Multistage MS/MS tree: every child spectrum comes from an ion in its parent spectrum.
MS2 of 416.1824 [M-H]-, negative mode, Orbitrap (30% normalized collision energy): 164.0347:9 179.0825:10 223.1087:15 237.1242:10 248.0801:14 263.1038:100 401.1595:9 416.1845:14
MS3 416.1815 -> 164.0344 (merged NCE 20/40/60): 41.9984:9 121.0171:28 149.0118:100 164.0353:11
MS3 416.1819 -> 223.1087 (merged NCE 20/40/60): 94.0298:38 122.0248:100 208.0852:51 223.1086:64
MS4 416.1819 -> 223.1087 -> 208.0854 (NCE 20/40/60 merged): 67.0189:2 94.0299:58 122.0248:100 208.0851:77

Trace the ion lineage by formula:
C21H26N3O6- -(C13H20N2O3)-> C8H6NO3-
C21H26N3O6- -(C10H11NO3)-> C11H15N2O3- -(CH3)-> C10H12N2O3-
Which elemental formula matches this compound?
C21H27N3O6
Structure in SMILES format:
c1(OC)cn(CC(=O)Nc2ccc(OC)c(OC)c2)c(CN2CCOCC2)cc1=O
